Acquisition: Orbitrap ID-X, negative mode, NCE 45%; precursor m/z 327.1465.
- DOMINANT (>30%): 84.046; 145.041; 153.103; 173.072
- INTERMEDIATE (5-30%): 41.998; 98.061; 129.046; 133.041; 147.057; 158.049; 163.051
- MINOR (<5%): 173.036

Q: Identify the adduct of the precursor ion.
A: [M-H]-
Q: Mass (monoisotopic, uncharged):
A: 328.1535
Q: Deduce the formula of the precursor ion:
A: C17H19N4O3-
Q: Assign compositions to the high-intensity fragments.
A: 173.072 C10H9N2O-; 158.049 C9H6N2O-; 153.103 C8H13N2O-; 147.057 C8H7N2O-; 145.041 C8H5N2O-; 129.046 C8H5N2-; 84.046 C4H6NO-; 41.998 CNO-
Q: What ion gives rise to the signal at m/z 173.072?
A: C10H9N2O-
Q: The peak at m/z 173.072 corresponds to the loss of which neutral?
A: C7H10N2O2
Q: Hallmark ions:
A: 41.998 = cyanate
Q: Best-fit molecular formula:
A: C17H20N4O3
Q: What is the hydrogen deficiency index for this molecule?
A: 10
Q: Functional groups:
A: amide, lactam, pyridine, piperazine
Q: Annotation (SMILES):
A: C1CN(C(=O)C2CC(=O)Nc3ncccc32)CCN1C(=O)C1CC1
